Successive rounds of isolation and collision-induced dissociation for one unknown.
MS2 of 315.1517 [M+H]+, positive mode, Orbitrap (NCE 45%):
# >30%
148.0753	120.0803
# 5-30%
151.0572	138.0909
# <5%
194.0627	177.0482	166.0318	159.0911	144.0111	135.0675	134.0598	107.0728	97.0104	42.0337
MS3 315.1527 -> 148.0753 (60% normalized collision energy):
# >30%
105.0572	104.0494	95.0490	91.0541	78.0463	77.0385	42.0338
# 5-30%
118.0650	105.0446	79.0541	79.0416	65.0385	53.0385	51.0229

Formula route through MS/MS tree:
C18H23N2OS+ -(C9H13NS)-> C9H10NO+
Best-fit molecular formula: C18H22N2OS
Enter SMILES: Cc1ccccc1NC(=O)CN1CCC(c2cccs2)CC1
